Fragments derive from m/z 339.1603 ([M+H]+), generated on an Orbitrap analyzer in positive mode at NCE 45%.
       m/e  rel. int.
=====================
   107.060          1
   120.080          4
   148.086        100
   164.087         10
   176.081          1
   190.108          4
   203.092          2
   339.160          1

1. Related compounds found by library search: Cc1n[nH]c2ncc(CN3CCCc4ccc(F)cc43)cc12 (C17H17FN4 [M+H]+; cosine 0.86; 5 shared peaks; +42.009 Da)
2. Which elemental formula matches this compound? C19H19FN4O
3. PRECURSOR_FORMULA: C19H20FN4O+
4. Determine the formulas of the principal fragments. 164.087 C10H11FN+; 148.086 C8H10N3+
5. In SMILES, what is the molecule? Cc1cc(C(=O)N2CCc3cc(F)cc(C)c3C2)c2c(C)[nH]nc2n1
